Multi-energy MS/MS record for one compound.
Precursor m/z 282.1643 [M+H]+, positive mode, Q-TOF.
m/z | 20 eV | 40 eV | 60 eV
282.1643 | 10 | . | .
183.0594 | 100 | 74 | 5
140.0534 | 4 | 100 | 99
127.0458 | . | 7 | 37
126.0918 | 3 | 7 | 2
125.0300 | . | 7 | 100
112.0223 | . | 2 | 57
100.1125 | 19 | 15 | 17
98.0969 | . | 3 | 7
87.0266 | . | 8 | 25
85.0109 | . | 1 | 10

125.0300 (C6H7NS+) becomes the base peak at high energy, while 183.0594 (C8H11N2OS+) holds that role at low energy.
fragments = 183.0594 C8H11N2OS+, 140.0534 C7H10NS+, 127.0458 C6H9NS+, 125.0300 C6H7NS+, 112.0223 C5H6NS+, 100.1125 C6H14N+
formula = C14H23N3OS
smiles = CCc1cnc(CCNC(=O)N2CCCCCC2)s1
